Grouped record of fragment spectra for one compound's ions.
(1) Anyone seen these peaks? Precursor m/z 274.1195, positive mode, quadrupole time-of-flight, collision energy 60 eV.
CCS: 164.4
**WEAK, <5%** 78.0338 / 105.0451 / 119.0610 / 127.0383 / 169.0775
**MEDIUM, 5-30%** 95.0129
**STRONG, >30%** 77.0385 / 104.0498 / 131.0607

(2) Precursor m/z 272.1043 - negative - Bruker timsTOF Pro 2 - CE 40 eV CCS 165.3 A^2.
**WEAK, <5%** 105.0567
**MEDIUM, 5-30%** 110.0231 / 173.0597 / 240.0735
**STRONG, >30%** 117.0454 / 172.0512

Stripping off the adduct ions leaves 273.1122 from 274.1195 as [M+H]+, 273.1116 from 272.1043 as [M-H]-.
Elemental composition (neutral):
C14H15N3O3
Interpreted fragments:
from the [M-H]- precursor, 172.0512 C9H6N3O-, 117.0454 C7H5N2-, 110.0231 C5H4NO2-
Predicted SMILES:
c12ccccc1[nH]c(CNC(=O)C1(C(=O)OC)CC1)n2
